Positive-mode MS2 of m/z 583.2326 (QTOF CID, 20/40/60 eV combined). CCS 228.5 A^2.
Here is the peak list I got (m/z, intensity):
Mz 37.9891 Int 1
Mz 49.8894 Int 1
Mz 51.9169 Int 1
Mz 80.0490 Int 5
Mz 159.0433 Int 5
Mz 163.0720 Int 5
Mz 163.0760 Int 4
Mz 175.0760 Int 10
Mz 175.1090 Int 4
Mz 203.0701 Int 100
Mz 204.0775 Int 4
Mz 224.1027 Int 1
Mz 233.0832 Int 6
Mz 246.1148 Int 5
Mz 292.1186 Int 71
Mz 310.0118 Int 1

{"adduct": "[2M+H]+", "precursor_ion": "C30H35N2O10+", "fragments": "292.1186 C15H18NO5+; 246.1148 C14H16NO3+; 233.0832 C13H13O4+; 203.0701 C12H11O3+; 175.0760 C11H11O2+; 163.0760 C10H11O2+; 159.0433 C10H7O2+; 80.0490 C5H6N+", "formula": "C15H17NO5", "rdbe": "8", "smiles": "O1CCOc2ccc(C3CC3C(=O)NC(C)C(=O)O)cc21"}
